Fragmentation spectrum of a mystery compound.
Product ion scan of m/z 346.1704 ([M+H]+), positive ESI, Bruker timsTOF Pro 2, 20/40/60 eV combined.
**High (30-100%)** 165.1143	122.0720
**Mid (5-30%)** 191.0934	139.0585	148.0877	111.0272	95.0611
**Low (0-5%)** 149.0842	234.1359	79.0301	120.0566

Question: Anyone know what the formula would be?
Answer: C17H23N5OS
Question: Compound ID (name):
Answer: N-[1-(5-methylthiophen-2-yl)propan-2-yl]-4-(pyrazin-2-yl)piperazine-1-carboxamide
Question: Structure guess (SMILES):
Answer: Cc1ccc(CC(C)NC(=O)N2CCN(c3cnccn3)CC2)s1
